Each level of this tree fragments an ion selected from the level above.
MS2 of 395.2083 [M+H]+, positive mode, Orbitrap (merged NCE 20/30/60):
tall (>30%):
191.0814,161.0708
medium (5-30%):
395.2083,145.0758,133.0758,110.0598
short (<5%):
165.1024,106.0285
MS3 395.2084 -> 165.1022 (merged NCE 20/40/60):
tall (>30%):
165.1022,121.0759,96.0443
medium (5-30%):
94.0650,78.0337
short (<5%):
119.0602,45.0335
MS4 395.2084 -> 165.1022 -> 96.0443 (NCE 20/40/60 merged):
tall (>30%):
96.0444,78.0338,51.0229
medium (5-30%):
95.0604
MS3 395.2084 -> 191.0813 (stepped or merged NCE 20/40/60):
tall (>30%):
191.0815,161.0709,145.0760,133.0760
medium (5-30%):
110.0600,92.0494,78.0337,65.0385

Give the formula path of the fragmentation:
C22H27N4O3+ -(C13H14N2O2)-> C9H13N2O+ -(C4H7N)-> C5H6NO+
C22H27N4O3+ -(C12H16N2O)-> C10H11N2O2+
FORMULA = C22H26N4O3
SMILES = Cc1ccc(N2CCCC(NC(=O)c3cccnc3N3CCOCC3)C2=O)cc1
